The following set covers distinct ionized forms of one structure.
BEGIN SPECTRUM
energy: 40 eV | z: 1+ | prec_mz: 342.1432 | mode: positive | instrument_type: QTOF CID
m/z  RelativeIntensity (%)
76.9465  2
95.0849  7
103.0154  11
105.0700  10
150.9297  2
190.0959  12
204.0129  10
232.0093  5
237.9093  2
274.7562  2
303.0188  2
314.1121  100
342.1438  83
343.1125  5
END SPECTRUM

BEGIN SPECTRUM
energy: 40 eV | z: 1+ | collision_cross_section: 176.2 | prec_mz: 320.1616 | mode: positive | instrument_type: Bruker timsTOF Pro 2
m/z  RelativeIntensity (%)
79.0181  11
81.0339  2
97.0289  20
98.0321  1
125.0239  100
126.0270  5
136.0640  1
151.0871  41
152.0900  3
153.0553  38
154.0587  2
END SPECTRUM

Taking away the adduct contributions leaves 319.1540 from 342.1432 as [M+Na]+, 319.1543 from 320.1616 as [M+H]+.
Question: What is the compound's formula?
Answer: C16H21N3O4
Question: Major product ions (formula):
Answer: from the [M+H]+ precursor, 153.0553 C8H9O3+, 151.0871 C8H11N2O+, 125.0239 C6H5O3+, 97.0289 C5H5O2+, 79.0181 C5H3O+
Question: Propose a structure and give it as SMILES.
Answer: CCOC(=O)c1ccc(CNC(=O)c2cc(C(C)C)n(C)n2)o1
Question: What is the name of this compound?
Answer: ethyl 5-({[1-methyl-5-(propan-2-yl)-1H-pyrazol-3-yl]formamido}methyl)furan-2-carboxylate
